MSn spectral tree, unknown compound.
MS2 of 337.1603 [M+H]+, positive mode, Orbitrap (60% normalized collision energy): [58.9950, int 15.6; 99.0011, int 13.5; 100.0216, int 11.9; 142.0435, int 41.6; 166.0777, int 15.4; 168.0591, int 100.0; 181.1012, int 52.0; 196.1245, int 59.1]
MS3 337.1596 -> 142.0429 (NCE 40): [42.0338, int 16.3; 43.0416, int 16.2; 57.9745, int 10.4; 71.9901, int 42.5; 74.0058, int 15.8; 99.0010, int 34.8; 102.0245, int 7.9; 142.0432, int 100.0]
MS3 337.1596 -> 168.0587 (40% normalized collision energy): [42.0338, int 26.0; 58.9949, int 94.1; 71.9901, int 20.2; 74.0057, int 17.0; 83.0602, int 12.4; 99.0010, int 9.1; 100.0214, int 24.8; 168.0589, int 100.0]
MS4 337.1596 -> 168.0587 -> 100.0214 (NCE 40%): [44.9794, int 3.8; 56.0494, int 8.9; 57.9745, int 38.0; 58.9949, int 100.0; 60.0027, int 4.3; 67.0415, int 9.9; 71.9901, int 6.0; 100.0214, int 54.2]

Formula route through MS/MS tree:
C15H22FN6S+ -(C10H14FN3)-> C5H8N3S+
C15H22FN6S+ -(C8H12FN3)-> C7H10N3S+
1. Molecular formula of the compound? C15H21FN6S
2. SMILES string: Cc1nnc(N2CCN(c3ncnc(C(C)(C)C)c3F)CC2)s1
